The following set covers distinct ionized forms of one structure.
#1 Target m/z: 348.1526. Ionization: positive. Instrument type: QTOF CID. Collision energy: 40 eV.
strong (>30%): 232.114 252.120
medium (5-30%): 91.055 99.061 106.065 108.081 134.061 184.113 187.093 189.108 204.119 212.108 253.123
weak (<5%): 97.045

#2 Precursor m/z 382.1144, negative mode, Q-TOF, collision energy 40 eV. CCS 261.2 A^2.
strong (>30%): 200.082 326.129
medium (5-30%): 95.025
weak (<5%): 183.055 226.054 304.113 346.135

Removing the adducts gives 347.1453 from 348.1526 as [M+H]+; 347.1450 from 382.1144 as [M+Cl]-.
- Determine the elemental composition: C18H19F2N3O2
- Fragment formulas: from the [M+Cl]- precursor, 346.135 C18H18F2N3O2-, 326.129 C18H17FN3O2-, 200.082 C11H10N3O-, 95.025 C4H3N2O-
- SMILES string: O=C(Nc1cccc(Cn2cccnc2=O)c1)C1CCCC(F)(F)C1
